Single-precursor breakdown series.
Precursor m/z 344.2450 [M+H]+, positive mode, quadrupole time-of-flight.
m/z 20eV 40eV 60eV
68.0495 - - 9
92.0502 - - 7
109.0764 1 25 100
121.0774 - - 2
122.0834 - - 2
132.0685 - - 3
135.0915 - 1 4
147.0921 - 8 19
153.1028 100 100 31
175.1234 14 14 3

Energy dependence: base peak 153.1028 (C8H13N2O+) at low CE -> 109.0764 (C6H9N2+) at high CE.
Q: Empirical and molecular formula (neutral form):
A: C19H29N5O
Q: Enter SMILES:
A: Cc1nn(CCO)c(C)c1CNCc1cccnc1N1CCCCC1
Q: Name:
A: 2-{3,5-dimethyl-4-[({[2-(piperidin-1-yl)pyridin-3-yl]methyl}amino)methyl]-1H-pyrazol-1-yl}ethan-1-ol
